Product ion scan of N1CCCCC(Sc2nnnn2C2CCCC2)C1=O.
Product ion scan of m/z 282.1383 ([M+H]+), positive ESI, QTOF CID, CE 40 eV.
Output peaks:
  144.0480:100 (C6H10NOS+)
  116.0533:66 (C5H10NS+)
  101.0422:23 (C5H9S+)
  82.0655:21 (C5H8N+)
  84.0809:16 (C5H10N+)
  112.0764:16 (C6H10NO+)
  99.0263:15 (C5H7S+)
  113.0835:13
